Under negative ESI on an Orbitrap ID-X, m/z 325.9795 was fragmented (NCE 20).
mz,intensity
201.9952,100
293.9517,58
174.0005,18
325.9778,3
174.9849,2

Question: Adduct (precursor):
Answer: [M-H]-
Question: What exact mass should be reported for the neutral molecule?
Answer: 326.9871
Question: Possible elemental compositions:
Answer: C12H9NO6S2 (-1.1 ppm), C11H4F3N5S2 (+2.3 ppm), C6H12Cl2FN3O5S (+2.8 ppm), C11H7FN3O4PS (-3.4 ppm); 41 CHNOPSFCl formulas within 5 ppm
Question: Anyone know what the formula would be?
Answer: C12H9NO6S2
Question: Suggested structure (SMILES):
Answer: COC(=O)C1=C(O)c2sc(-c3ccco3)cc2S(=O)(=O)N1
